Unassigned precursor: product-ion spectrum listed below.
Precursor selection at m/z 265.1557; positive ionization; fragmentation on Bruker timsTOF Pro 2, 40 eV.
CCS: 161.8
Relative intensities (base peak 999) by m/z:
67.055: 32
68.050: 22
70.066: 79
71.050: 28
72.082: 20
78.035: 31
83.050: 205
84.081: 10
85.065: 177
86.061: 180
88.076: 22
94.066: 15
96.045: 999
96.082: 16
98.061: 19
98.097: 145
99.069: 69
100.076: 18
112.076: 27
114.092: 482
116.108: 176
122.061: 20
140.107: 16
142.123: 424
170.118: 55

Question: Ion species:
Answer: [M+H]+
Question: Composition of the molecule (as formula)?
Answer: C14H20N2O3
Question: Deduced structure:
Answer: CC(Oc1cccnc1)C(=O)N(C)CC1CCCO1
